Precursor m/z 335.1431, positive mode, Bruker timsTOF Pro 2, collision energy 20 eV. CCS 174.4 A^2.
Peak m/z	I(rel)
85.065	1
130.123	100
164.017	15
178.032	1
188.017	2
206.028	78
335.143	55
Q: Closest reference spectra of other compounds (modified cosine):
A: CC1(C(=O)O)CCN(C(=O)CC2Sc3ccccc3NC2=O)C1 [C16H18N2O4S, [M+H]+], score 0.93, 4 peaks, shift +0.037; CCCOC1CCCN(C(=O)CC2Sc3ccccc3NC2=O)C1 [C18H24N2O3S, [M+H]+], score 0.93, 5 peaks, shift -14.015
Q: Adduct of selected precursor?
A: [M+H]+
Q: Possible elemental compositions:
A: C11H21F3N2O6 (+2.0 ppm), C17H22N2O3S (+2.1 ppm), C15H24FO5P (+3.8 ppm), C19H20F2O3 (-6.7 ppm), C9H19ClN10O2 (-6.8 ppm); 63 CHNOPSFCl formulas within 10 ppm
Q: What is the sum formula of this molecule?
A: C17H22N2O3S
Q: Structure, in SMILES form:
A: CCN(CC1CCCO1)C(=O)CC1Sc2ccccc2NC1=O
